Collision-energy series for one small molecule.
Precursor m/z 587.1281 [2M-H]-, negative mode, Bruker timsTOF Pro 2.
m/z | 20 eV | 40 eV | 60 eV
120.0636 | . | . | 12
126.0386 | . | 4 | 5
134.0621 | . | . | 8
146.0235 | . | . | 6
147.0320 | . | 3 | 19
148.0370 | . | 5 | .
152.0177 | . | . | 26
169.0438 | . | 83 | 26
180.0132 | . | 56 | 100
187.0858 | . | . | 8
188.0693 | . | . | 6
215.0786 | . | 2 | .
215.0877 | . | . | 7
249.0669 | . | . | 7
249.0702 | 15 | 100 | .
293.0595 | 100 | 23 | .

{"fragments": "249.0702 C12H13N2O2S-; 169.0438 C7H9N2OS-; 152.0177 C7H6NOS-", "formula": "C13H14N2O4S", "smiles": "CC(C)c1ncc(C(=O)NCc2ccc(C(=O)O)o2)s1"}
